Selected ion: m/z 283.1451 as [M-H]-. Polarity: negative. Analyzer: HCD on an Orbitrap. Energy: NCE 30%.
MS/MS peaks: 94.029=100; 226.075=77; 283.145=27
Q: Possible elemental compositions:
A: C17H20N2O2 (-0.4 ppm), C7H18F2N8O2 (+1.0 ppm), C9H22ClFN6O (-1.4 ppm), C12H23F3N2S (-3.6 ppm), C12H20F4N2O (+4.2 ppm); 12 CHNOPSFCl formulas within 5 ppm
Q: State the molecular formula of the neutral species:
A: C17H20N2O2
Q: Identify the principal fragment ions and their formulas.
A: 226.075 C13H10N2O2-, 94.029 C5H4NO-
Q: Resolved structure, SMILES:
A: O=c1cccc(C(=O)NC(c2ccccc2)C(C)(C)C)[nH]1
